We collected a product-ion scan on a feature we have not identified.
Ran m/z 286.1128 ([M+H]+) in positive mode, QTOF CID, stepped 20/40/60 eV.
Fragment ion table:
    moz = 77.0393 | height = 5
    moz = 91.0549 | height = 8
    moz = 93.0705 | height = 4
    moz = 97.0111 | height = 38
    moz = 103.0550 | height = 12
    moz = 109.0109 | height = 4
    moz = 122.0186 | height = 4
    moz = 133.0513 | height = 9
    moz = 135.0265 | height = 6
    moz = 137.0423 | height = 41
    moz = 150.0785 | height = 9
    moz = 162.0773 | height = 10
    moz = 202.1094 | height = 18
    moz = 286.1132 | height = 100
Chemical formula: C14H15N5S
In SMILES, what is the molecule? Cn1ncc2c(N3CCCC3c3ccsc3)ncnc21
Give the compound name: 1-{1-methyl-1H-pyrazolo[3,4-d]pyrimidin-4-yl}-2-(thiophen-3-yl)pyrrolidine
